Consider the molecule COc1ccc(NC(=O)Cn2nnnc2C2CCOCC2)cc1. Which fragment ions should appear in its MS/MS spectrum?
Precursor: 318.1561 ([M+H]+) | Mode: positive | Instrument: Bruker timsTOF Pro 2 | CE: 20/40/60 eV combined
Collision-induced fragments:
80.049 7 C5H6N+
83.050 6 C5H7O+
94.066 7 C6H8N+
95.049 15 C6H7O+
108.044 22 C6H6NO+
119.060 6
122.060 84 C7H8NO+
123.067 43 C5H7N4+
124.076 23 C7H10NO+
136.076 35 C8H10NO+
139.087 10
151.087 7
157.097 12
162.055 7 C9H8NO2+
179.082 6
180.089 8 C7H10N5O+
193.097 6
218.119 16
262.156 67
290.151 100
